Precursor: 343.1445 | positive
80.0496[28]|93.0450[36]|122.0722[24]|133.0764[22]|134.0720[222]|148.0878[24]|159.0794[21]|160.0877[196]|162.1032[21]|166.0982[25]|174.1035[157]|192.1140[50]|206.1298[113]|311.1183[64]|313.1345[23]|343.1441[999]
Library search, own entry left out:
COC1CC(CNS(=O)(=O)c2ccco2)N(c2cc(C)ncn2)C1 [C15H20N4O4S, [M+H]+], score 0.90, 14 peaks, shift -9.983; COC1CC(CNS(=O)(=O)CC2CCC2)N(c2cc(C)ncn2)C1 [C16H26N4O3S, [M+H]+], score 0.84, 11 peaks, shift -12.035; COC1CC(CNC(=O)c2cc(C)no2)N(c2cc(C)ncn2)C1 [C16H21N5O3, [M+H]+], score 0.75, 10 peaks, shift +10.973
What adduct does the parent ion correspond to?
[M+H]+
What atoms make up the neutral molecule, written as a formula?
C14H22N4O4S
Write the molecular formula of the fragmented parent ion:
C14H23N4O4S+
What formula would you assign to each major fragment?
311.1183 C13H19N4O3S+, 206.1298 C11H16N3O+, 174.1035 C10H12N3+, 160.0877 C9H10N3+, 134.0720 C7H8N3+
Neutral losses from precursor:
CH4O (methanol) to 311.1183
Which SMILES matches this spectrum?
COC1CC(CNS(=O)(=O)C2COC2)N(c2cc(C)ncn2)C1
Instrument:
Bruker timsTOF Pro 2
Collision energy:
20/40/60 eV combined
Collision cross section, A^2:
175.7
